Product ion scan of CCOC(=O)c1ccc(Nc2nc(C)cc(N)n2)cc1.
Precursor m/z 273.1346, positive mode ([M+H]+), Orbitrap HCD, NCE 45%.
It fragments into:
mz = [273.1346, 245.1033, 210.0661, 201.1134, 199.0977, 184.0869, 83.0602]
intensity = [7, 100, 5, 29, 10, 7, 8]
label = ["C14H17N4O2+", "C12H13N4O2+", "C12H8N3O+", "C11H13N4+", "C11H11N4+", "C11H10N3+", ""]
